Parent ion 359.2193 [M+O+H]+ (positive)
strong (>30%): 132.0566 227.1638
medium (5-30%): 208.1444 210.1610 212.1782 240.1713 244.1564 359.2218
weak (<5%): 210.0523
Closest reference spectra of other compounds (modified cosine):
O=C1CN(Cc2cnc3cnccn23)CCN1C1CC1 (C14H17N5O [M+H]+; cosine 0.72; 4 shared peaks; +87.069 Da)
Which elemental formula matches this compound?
C18H26N6O
Determine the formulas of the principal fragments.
210.1610 C11H20N3O+; 208.1444 C11H18N3O+; 132.0566 C7H6N3+
Identify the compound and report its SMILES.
O=C(CN1CCCN(Cc2cnc3cnccn23)CC1)N1CCCC1
Name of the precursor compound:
2-[4-({imidazo[1,2-a]pyrazin-3-yl}methyl)-1,4-diazepan-1-yl]-1-(pyrrolidin-1-yl)ethan-1-one
Instrument:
Bruker timsTOF Pro 2
CE:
20 eV
Collision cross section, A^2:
189.0
